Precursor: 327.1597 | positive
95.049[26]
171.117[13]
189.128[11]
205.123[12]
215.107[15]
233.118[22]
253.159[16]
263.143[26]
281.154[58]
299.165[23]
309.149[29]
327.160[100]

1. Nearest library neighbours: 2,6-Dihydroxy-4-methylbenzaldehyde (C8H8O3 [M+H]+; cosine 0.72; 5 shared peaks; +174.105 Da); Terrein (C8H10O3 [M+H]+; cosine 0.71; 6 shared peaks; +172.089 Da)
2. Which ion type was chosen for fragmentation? [M+H-2H2O]+
3. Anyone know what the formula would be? C20H26O6
4. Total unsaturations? 8
5. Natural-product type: Terpenoids > Diterpenoids
6. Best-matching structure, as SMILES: CC1CC(O)C2(CO)C(CO)=CCCC2C12CC(c1ccoc1)OC2=O
7. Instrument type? Orbitrap ID-X
8. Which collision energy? 20% (normalized)
